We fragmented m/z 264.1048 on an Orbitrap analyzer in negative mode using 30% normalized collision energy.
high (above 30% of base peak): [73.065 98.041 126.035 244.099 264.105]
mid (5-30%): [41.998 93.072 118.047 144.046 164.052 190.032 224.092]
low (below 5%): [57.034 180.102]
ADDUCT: [M-H]-
FORMULA: C11H17F2NO4
PRECURSOR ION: C11H16F2NO4-
FRAGMENTS: 244.099 C11H15FNO4-; 224.092 C11H14NO4-; 180.102 C10H14NO2-; 118.047 C5H6F2N-; 98.041 C5H5FN-; 73.065 C4H9O-; 57.034 C3H5O-; 41.998 CNO-
NEUTRAL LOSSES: FH (hydrogen fluoride) to 244.099
SMILES: CC(C)(C)OC(=O)N1CC(F)(F)CC1(C)C(=O)O
